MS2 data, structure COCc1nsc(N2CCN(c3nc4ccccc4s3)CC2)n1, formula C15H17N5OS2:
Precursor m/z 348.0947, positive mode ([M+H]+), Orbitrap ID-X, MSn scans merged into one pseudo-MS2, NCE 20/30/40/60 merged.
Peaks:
Ion m/z	abundance (%)	label
149.0291	11
163.0323	15	C8H7N2S+
175.0323	17	C9H7N2S+
177.0479	11	C9H9N2S+
257.0854	23
283.0887	12
316.0683	73	C14H14N5S2+
348.0943	100	C15H18N5OS2+
